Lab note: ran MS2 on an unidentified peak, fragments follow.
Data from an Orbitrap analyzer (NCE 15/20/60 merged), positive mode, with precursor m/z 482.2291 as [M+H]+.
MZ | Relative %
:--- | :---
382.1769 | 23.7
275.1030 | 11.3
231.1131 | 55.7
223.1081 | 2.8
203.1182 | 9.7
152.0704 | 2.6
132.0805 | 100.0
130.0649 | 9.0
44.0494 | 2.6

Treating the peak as [M+H]+ leaves a neutral of 482.2291 - 1.0073 = 481.2218 Da.
Accurate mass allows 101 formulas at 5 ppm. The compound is C26H31N3O6 (+1.1 ppm, 13 rings plus double bonds).
The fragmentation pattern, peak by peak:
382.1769 C21H24N3O4+, loss of a Boc group, as isobutene + CO2 (C5H8O2)
275.1030 C14H15N2O4+, loss of C12H17NO2
231.1131 C13H15N2O2+, loss of C13H17NO4
203.1182 C12H15N2O+, loss of C14H17NO5
132.0805 C9H10N+, loss of C17H22N2O6
130.0649 C9H8N+, loss of C17H24N2O6
Substructure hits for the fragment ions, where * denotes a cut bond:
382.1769 *N1Cc2ccccc2CC1C(=O)NC(C)C(=O)Nc1ccc2c(c1)OCCO2
203.1182 *C(C)NC(=O)C1Cc2ccccc2CN1*
132.0805 *C1Cc2ccccc2CN1*
130.0649 *C1Cc2ccccc2CN1*
Identified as c12ccccc1CC(C(=O)NC(C)C(=O)Nc1ccc3c(c1)OCCO3)N(C(=O)OC(C)(C)C)C2 (molecular formula C26H31N3O6).
